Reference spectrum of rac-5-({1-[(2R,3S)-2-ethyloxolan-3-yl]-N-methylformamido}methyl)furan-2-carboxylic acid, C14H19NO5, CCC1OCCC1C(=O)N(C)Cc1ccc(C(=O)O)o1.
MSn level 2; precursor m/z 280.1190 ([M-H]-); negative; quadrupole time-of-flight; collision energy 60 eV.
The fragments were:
m/e = 85.030, 94.030, 98.061, 108.046, 110.061, 122.025, 126.092, 136.078, 138.093, 151.066, 156.100
INTENSITY = 31, 182, 742, 66, 240, 59, 999, 34, 168, 38, 24
ann = C4H5O2-, C5H4NO-, C5H8NO-, C6H6NO-, C6H8NO-, C6H4NO2-, C7H12NO-, C8H10NO-, C8H12NO-, C8H9NO2-, -
